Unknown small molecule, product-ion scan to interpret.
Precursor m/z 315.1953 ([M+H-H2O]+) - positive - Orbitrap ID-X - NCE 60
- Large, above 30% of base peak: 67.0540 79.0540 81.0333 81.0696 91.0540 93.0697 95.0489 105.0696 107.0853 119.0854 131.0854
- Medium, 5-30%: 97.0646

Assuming [M+H-H2O]+, subtracting the adduct gives 315.1953 + 17.0033 = 332.1986 Da for the neutral.
Note: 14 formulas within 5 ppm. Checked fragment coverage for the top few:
C20H28O4 -0.5 ppm, 100%
C13H28N6O2S -2.6 ppm, 100%
C14H29N4O3P +2.6 ppm, 100%
C13H25FN6O3 +4.1 ppm, 100%
Coverage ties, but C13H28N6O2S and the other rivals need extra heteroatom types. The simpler C20H28O4 is right (-0.5 ppm; RDBE 7).
Peak-by-peak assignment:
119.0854 C9H11+, loss of C11H16O3
105.0696 C8H9+, loss of C12H18O3
95.0489 C6H7O+, loss of C14H20O2
93.0697 C7H9+, loss of C13H18O3
91.0540 C7H7+, loss of C13H20O3
81.0696 C6H9+, loss of C14H18O3
81.0333 C5H5O+, loss of C15H22O2
79.0540 C6H7+, loss of C14H20O3
67.0540 C5H7+, loss of C15H20O3
Cleaved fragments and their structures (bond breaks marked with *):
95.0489 *CCc1ccoc1
81.0333 *Cc1ccoc1
Confirmed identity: 5-[2-(FURAN-3-YL)ETHYL]-8-HYDROXY-5,6,8A-TRIMETHYL-3,4,4A,6,7,8-HEXAHYDRONAPHTHALENE-1-CARBOXYLIC ACID, C20H28O4, CC1CC(O)C2(C)C(C(=O)O)=CCCC2C1(C)CCc1ccoc1
Predicted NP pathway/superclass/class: Terpenoids; Diterpenoids
Occurrence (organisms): Duranta erecta, Dodonaea viscosa
